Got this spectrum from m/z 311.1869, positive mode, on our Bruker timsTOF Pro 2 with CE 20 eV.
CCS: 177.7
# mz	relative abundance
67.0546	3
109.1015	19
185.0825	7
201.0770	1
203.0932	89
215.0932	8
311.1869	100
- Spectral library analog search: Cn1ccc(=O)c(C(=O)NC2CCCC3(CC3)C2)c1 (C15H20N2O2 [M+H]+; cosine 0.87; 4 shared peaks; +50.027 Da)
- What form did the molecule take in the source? [M+H]+
- Candidate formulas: C18H22N4O (+0.8 ppm), C8H20F2N10O (+2.1 ppm), C17H27ClN2O (-5.1 ppm), C15H28F2O2S (+5.9 ppm), C12H27ClN4O3 (+7.9 ppm); 22 CHNOPSFCl formulas within 10 ppm
- MolecularFormula: C18H22N4O
- Formula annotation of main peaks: 215.0932 C11H11N4O+, 203.0932 C10H11N4O+, 185.0825 C10H9N4+, 109.1015 C8H13+, 67.0546 C5H7+
- In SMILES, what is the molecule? N#Cc1c(N2CCOC3(CCCCCC3)C2)nc2ccccn12
